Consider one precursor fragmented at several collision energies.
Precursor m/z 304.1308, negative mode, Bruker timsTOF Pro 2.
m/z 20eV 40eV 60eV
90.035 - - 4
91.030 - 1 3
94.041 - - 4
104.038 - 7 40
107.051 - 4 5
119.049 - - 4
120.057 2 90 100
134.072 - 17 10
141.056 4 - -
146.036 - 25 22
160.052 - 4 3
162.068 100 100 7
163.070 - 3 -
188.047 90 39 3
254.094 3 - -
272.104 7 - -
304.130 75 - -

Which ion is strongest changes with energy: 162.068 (C8H8N3O-) at the low end, 120.057 (C6H6N3-) at the high end.
So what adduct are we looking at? [M-H]-
Interpreted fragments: 188.047 C9H6N3O2-, 162.068 C8H8N3O-, 146.036 C7H4N3O-, 134.072 C7H8N3-, 120.057 C6H6N3-, 104.038 C6H4N2-
Give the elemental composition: C15H19N3O4
SMILES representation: COC(=O)CCCCC(=O)Nc1cc(-c2ccc(C)o2)n[nH]1
